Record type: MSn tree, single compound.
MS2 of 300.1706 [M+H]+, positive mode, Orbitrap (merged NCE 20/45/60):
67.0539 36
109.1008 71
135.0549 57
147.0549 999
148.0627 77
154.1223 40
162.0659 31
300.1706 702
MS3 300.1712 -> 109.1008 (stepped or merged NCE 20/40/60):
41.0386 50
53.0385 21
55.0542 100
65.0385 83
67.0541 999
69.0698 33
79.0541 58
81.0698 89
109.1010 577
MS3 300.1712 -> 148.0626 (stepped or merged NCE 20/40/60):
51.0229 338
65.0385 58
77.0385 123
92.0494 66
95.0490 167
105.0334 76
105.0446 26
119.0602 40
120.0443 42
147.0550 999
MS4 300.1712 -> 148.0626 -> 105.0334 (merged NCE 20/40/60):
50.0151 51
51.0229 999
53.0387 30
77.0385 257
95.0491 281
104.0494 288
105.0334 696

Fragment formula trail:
C17H22N3O2+ -(C9H9N3O2)-> C8H13+
C17H22N3O2+ -(C9H14NO)-> C8H8N2O+ -(CH3N2)-> C7H5O+
{"formula": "C17H21N3O2", "smiles": "o1c(N)nc2cc(CNC(=O)C3(C)CC4CCC3C4)ccc12"}
